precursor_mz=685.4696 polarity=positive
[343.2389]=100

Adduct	[2M+H]+
Neutral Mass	342.2307
Formula	C21H30N2O2
Instrument	Bruker timsTOF Pro 2
Collision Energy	20 eV
Ccs	286.5
